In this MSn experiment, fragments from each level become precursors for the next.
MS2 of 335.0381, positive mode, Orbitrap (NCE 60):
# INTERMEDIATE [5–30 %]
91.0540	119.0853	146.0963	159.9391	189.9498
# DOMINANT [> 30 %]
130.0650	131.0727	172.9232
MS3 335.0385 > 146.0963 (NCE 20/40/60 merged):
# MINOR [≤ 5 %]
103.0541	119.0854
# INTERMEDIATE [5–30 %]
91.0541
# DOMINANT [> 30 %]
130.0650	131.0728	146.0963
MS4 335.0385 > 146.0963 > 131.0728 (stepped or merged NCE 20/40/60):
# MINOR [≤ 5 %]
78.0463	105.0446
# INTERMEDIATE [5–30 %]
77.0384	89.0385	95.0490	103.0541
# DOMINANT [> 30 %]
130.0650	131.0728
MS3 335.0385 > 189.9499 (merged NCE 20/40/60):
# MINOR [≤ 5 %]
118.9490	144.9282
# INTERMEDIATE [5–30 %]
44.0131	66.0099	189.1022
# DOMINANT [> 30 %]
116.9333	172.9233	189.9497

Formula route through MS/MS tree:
C15H16BrN2O2+ -(C5H4BrNO2)-> C10H12N+ -(CH3)-> C9H9N+
C15H16BrN2O2+ -(C10H11N)-> C5H5BrNO2+
Question: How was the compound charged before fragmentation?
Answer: [M+H]+
Question: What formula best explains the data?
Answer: C15H15BrN2O2
Question: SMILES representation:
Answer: Cc1cc(C)c(C=NNC(=O)c2ccc(Br)o2)c(C)c1
